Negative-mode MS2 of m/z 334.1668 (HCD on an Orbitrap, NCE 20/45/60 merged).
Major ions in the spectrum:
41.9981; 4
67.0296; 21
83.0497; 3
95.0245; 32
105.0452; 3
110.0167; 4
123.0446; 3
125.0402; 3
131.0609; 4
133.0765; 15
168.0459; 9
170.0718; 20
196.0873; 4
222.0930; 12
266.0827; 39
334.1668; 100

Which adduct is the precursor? [M-H]-. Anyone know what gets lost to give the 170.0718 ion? C9H12N2O. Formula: C19H21N5O. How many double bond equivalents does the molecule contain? 12. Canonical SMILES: OC(c1ncc[nH]1)C1CCN(c2cnc(-c3ccccc3)cn2)CC1.
